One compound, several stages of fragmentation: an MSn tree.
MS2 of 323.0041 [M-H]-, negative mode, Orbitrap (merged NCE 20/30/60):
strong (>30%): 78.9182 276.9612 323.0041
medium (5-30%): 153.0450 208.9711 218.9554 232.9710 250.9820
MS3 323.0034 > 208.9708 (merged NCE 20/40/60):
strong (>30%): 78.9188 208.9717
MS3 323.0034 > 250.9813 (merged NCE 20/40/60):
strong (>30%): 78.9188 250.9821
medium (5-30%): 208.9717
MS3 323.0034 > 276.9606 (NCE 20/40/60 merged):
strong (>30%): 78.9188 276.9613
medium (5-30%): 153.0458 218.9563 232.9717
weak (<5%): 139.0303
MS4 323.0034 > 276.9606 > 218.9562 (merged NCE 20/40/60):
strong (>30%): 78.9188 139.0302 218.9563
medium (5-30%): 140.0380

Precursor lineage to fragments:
C13H12BrN2O3- -(C5H6O3)-> C8H6BrN2-
C13H12BrN2O3- -(C3H4O2)-> C10H8BrN2O-
C13H12BrN2O3- -(C2H6O)-> C11H6BrN2O2- -(C2H2O2)-> C9H4BrN2-
Write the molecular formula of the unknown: C13H13BrN2O3. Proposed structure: CCOC(=O)c1[nH]c2ccc(Br)cc2c1NC(C)=O.
